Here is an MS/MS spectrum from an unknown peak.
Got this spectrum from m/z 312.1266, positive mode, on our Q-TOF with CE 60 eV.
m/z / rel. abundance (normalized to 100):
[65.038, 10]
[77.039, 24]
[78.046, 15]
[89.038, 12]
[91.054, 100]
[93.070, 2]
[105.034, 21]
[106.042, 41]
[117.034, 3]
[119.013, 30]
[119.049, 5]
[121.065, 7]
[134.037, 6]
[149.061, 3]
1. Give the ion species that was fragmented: [M+H-H2O]+
2. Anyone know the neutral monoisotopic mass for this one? 329.1297
3. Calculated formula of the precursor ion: C15H22NO4S+
4. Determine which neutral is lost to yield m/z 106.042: C8H16NO3S
5. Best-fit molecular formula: C15H23NO5S
6. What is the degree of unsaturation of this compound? 5
7. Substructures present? ester, alcohol, methoxy, sulfonamide, benzene ring
8. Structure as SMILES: COC(=O)c1cccc(S(=O)(=O)NC(C)(C)C(C)(C)O)c1C
